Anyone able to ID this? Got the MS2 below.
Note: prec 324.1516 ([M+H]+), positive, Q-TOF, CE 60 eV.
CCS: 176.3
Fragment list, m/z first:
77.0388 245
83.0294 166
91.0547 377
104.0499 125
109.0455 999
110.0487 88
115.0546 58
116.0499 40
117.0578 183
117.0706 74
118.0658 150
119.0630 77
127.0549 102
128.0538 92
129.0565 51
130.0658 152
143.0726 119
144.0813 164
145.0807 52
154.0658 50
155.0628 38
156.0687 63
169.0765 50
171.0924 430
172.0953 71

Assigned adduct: [M+H]+. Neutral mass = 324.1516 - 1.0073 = 323.1443 Da.
Of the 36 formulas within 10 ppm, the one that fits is C19H18FN3O (+2.9 ppm, RDBE 12).
Fragment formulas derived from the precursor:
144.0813 C10H10N+, loss of C9H9FN2O
117.0578 C8H7N+, loss of C11H12FN2O
109.0455 C7H6F+, loss of C12H13N3O; fluorobenzyl
91.0547 C7H7+, loss of C12H12FN3O; benzyl/tropylium
77.0388 C6H5+, loss of C13H14FN3O; phenyl
Cleavage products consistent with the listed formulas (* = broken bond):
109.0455 *Cc1cccc(F)c1
91.0547 *Cc1cccc(*)c1
77.0388 *c1ccccc1
Final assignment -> 2-(3-fluorophenyl)-N-[2-(1-phenyl-1H-pyrazol-3-yl)ethyl]acetamide, C19H18FN3O, O=C(Cc1cccc(F)c1)NCCc1ccn(-c2ccccc2)n1
